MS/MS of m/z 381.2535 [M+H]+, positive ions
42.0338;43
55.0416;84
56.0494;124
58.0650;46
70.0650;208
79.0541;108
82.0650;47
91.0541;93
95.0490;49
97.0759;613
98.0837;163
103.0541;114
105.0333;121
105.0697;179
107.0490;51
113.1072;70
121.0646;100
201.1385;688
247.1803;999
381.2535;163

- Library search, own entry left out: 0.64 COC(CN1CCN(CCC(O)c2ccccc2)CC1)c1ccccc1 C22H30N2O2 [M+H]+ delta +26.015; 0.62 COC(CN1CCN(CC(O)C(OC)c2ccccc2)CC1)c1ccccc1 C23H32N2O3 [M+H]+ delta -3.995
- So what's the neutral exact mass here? 380.2464
- Which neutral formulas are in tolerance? C24H32N2O2 (-0.4 ppm), C19H33ClN6 (+1.8 ppm), C17H37FN4S2 (+4.9 ppm); 15 CHNOPSFCl formulas within 5 ppm
- What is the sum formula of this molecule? C24H32N2O2
- Which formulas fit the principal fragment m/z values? 247.1803 C15H23N2O+, 201.1385 C13H17N2+, 105.0697 C8H9+, 97.0759 C5H9N2+, 70.0650 C4H8N+
- Ontology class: Organooxygen compounds / Carbonyl compounds
- Any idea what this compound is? Eprazinone
- Output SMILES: CCOC(CN1CCN(CC(C)C(=O)c2ccccc2)CC1)c1ccccc1
- Instrument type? Orbitrap ID-X, MSn scans merged into one pseudo-MS2
- Which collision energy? stepped or merged NCE 20/30/40/60
